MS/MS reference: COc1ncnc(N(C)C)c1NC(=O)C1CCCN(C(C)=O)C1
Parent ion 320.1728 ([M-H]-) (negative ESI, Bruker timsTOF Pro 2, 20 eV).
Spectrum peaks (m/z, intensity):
>30% | 217.109, 246.137, 278.163, 320.173
5-30% | 179.056
<5% | 288.144
Ion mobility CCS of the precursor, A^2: 199.9
